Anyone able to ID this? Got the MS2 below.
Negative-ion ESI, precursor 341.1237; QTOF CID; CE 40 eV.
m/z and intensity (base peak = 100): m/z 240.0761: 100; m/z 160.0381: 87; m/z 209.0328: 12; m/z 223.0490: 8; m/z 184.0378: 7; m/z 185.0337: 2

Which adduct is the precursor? [M-H]-
Peak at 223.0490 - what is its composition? C11H6F3N2-
Molecular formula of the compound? C15H17F3N4O2
Groups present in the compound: alcohol, urea, benzene ring, pyrazole, trifluoromethyl
Which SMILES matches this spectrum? Cc1cc(NC(=O)NC(C)CO)n(-c2cccc(C(F)(F)F)c2)n1
Assigned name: 3-[(2S)-1-hydroxypropan-2-yl]-1-{3-methyl-1-[3-(trifluoromethyl)phenyl]-1H-pyrazol-5-yl}urea
